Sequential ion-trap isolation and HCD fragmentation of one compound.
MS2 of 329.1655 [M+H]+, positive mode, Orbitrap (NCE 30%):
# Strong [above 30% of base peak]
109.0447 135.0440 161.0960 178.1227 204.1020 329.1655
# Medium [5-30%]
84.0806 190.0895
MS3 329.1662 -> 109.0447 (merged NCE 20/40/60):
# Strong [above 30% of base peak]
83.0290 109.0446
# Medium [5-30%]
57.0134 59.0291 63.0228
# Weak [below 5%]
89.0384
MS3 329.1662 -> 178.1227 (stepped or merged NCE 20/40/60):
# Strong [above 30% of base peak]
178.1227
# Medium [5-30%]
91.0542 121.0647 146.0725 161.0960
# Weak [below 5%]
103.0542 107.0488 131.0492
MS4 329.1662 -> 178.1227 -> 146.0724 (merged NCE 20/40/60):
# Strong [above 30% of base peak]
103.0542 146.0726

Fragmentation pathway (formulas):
C19H22FN2O2+ -(C12H16N2O2)-> C7H6F+
C19H22FN2O2+ -(C8H6FNO)-> C11H16NO+ -(CH6N)-> C10H10O+
{"formula": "C19H21FN2O2", "smiles": "c1(F)ccc(CNC(=O)N2CCC(c3ccc(OC)cc3)C2)cc1"}
